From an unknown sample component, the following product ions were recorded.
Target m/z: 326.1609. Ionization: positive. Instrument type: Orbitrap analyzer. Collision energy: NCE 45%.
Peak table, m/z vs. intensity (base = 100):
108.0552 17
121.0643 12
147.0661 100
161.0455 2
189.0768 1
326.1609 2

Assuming [M+H]+, what neutral mass results? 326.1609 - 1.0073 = 325.1536 Da.
5 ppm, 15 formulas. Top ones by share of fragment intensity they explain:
C17H19N5O2 -0.8 ppm, 100%
C12H20ClN9 +1.9 ppm, 89%
C12H19F4N5O +3.2 ppm, 22%
C12H22F3N5S -3.6 ppm, 15%
C14H20FN5O3 -4.3 ppm, 100%
Tie-break: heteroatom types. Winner C17H19N5O2 (-0.8 ppm, RDBE 11); runner-up C14H20FN5O3 needs more element kinds.
Assign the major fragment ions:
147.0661 C7H7N4+, loss of C10H13NO2
121.0643 C8H9O+, loss of C9H11N5O
Bond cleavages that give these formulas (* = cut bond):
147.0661 *CNc1cnc2cnccn12
121.0643 *Cc1cccc(OC)c1
These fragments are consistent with 3-({IMIDAZO[1,2-A]PYRAZIN-3-YL}AMINO)-N-[(3-METHOXYPHENYL)METHYL]PROPANAMIDE, C17H19N5O2 (c1cc(CNC(=O)CCNc2cnc3cnccn23)cc(OC)c1).
